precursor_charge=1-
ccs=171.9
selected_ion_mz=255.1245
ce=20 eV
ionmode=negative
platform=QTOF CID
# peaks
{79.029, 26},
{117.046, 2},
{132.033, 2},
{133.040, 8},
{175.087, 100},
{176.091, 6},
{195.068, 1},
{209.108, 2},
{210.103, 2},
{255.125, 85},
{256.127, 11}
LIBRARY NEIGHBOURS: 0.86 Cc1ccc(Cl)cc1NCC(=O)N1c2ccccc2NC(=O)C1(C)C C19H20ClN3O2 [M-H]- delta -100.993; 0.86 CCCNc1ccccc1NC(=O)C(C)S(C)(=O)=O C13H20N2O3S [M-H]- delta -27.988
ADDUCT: [M-H]-
FORMULA: C14H16N4O
FRAGMENTS: 175.087 C10H11N2O-; 133.040 C7H5N2O-; 79.029 C4H3N2-
GROUPS: amide; aniline nitrogen; benzene ring
SMILES: C(C)CNc1ccccc1NC(=O)c1ccnnc1
